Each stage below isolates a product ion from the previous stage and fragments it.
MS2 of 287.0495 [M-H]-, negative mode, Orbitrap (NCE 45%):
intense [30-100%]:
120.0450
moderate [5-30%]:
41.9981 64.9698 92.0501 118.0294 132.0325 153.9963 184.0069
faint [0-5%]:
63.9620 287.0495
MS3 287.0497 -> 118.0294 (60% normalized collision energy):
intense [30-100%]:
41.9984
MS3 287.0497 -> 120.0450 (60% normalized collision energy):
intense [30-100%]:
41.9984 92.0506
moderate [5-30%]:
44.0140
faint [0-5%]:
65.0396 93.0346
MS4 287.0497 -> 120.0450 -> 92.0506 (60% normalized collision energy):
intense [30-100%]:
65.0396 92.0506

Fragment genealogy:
C14H11N2O3S- -(C7H7NO2S)-> C7H4NO-
C14H11N2O3S- -(C7H5NO2S)-> C7H6NO- -(CO)-> C6H6N-
Formula	C14H12N2O3S
Smiles	O=C1Nc2ccccc2S(=O)(=O)N1Cc1ccccc1
